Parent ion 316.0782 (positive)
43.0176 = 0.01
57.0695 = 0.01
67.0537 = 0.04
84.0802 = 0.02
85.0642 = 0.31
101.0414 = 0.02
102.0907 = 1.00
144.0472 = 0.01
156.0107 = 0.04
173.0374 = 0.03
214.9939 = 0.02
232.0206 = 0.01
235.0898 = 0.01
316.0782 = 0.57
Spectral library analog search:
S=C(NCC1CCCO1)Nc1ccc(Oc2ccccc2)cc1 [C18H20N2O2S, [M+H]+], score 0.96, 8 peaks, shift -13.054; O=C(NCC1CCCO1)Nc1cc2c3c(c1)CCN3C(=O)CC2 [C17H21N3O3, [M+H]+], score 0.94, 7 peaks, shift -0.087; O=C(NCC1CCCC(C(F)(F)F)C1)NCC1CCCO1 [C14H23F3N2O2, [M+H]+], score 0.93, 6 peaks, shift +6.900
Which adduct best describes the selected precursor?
[M+H]+
Neutral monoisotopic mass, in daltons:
315.0711
Formula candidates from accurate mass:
C12H17N3O3S2 (-0.7 ppm), C10H11F2N7OS (-1.5 ppm), C9H18NO9P (-3.2 ppm), C14H18ClNO3S (+4.2 ppm); 31 CHNOPSFCl formulas within 5 ppm
Composition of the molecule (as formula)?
C12H17N3O3S2
Top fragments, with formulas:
156.0107 C6H6NO2S+; 102.0907 C5H12NO+; 85.0642 C5H9O+; 67.0537 C5H7+
Any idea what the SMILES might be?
C1(CNC(=S)Nc2ccc(S(N)(=O)=O)cc2)CCCO1
Instrument:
Orbitrap ID-X
CE:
NCE 20
